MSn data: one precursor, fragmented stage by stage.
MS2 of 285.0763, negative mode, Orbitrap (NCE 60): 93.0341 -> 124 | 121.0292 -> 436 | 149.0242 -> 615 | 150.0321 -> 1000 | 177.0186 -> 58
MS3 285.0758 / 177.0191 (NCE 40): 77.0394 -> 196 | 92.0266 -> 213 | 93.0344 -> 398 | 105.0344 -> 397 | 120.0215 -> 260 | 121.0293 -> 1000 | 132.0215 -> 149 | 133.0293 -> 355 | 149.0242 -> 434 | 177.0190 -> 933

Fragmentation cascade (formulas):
C16H13O5-, minus C7H8O gives C9H5O4-
adduct	[M-H]-
formula	C16H14O5
class	Linear 1,3-diarylpropanoids / Chalcones and dihydrochalcones
smiles	c1(O)c(O)ccc(C=CC(=O)c2ccc(O)cc2)c1OC
name	Licochalcone B
main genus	Glycyrrhiza
